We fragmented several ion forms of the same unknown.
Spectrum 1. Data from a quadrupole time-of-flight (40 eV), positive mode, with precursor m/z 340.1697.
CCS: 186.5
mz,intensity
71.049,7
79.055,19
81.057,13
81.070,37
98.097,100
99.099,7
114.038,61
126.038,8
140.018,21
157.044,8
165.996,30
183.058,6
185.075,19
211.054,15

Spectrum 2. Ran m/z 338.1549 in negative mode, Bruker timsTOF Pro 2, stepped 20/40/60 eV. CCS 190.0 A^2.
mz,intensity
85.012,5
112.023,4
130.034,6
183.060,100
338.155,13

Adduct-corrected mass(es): 339.1624 from 340.1697 as [M+H]+, 339.1622 from 338.1549 as [M-H]-.
Question: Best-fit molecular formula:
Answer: C16H25N3O3S
Question: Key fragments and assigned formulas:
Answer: from the [M-H]- precursor, 183.060 C8H11N2OS-; 112.023 C5H6NS-
Question: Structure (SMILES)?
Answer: CCNC(=O)c1cc(NC(=O)NCC2(CCOC)CC2)c(C)s1
